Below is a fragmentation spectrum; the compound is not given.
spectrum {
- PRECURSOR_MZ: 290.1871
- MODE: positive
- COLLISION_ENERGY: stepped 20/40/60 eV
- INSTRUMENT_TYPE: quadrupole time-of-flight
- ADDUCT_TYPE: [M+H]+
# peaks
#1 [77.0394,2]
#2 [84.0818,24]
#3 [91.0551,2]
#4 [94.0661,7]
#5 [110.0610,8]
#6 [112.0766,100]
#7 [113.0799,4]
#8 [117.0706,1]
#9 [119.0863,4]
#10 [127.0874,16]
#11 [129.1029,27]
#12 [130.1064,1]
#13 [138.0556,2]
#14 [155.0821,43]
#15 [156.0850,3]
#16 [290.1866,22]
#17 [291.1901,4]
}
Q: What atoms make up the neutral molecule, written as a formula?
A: C16H23N3O2
Q: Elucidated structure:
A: c1(C)cccc(CCNC(=O)N2CCC(C(N)=O)CC2)c1
